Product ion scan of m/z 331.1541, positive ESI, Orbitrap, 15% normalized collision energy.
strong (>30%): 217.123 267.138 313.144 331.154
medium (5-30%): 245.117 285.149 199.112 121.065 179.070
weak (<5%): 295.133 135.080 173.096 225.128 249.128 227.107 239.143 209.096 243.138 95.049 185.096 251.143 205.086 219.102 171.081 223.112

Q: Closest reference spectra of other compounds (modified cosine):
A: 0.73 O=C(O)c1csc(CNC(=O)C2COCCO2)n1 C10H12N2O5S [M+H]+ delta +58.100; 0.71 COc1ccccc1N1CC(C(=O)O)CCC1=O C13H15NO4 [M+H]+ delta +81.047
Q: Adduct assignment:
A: [M+H]+
Q: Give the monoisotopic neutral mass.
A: 330.1467
Q: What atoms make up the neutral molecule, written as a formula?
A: C19H22O5
Q: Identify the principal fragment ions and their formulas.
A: 313.144 C19H21O4+; 285.149 C18H21O3+; 267.138 C18H19O2+; 245.117 C15H17O3+; 217.123 C14H17O2+; 199.112 C14H15O+; 179.070 C10H11O3+; 121.065 C8H9O+
Q: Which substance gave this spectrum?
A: 5'-(furan-3-yl)-4a-hydroxy-4,7-dimethylspiro[5,6,7,8a-tetrahydro-1H-naphthalene-8,3'-oxolane]-2,2'-dione
Q: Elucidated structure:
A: CC1=CC(=O)CC2C1(O)CCC(C)C21CC(c2ccoc2)OC1=O
Q: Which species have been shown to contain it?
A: Croton schiedeanus
